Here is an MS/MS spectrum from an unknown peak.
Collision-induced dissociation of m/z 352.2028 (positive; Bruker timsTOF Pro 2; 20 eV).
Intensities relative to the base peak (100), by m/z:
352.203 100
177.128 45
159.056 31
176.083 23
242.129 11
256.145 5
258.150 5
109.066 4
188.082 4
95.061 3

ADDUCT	[M+H]+
FORMULA	C21H25N3O2
SMILES	CCc1ccc(C2CCCCCN2Cc2cc(=O)n3ccccc3n2)o1
